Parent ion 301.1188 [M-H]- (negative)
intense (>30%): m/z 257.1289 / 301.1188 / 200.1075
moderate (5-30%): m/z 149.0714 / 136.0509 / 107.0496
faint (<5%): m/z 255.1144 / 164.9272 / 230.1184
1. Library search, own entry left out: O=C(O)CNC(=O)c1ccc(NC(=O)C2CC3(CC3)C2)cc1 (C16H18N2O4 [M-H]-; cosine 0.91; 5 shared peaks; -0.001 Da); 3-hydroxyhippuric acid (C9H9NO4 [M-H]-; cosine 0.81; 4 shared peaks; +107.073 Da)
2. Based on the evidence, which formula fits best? C16H18N2O4
3. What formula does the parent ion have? C16H17N2O4-
4. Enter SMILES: O=C(O)CNC(=O)c1ccc(NC(=O)CC2C=CCC2)cc1
5. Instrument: Orbitrap ID-X
6. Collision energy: NCE 20%
